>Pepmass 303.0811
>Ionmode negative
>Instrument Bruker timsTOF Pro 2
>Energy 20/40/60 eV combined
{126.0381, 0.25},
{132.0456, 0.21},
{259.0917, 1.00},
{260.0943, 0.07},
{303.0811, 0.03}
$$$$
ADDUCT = [M-H]-
NEUTRAL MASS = 304.0882
PRECURSOR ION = C15H15N2O3S-
FRAGMENTS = 259.0917 C14H15N2OS-, 132.0456 C8H6NO-, 126.0381 C6H8NS-
FORMULA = C15H16N2O3S
SMILES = CC(C)c1ncc(C(=O)Nc2cccc(CC(=O)O)c2)s1
